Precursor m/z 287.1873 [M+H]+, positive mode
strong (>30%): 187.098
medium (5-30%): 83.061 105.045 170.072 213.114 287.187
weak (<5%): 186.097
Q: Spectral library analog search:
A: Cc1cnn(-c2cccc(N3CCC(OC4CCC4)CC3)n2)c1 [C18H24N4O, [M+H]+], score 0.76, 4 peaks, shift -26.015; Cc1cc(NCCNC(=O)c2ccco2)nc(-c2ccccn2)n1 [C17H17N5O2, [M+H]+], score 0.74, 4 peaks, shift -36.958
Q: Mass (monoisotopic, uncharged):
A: 286.1794
Q: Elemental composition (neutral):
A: C16H22N4O
Q: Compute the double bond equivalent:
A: 8
Q: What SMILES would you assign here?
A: Cc1cc(NC(CO)CC(C)C)nc(-c2ccncc2)n1
Q: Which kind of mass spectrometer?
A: Bruker timsTOF Pro 2
Q: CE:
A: 40 eV
Q: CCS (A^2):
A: 177.8
